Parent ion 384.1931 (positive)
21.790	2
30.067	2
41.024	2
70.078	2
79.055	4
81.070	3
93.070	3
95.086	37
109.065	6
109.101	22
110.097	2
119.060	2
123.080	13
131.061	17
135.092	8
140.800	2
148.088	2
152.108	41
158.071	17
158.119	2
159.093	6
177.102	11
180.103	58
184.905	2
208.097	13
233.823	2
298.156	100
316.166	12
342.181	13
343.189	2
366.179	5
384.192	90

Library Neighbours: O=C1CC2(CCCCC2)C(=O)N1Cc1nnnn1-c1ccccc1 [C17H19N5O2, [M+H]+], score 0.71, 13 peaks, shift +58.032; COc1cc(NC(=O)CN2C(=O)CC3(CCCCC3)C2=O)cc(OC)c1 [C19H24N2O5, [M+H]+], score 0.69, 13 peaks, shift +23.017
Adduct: [M+H]+
Candidate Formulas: C24H24F3N (-0.7 ppm), C21H25N3O4 (+3.4 ppm), C16H31FNO6P (-3.9 ppm), C18H29N3O4S (-5.4 ppm), C14H22FN9O3 (+7.5 ppm); 69 CHNOPSFCl formulas within 10 ppm
Formula: C21H25N3O4
Smiles: CC1CC(=O)Nc2ccccc2N1C(=O)CN1C(=O)CC2(CCCCC2)C1=O
Instrument: Bruker timsTOF Pro 2
Collision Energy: 20/40/60 eV combined
Ccs: 201.8
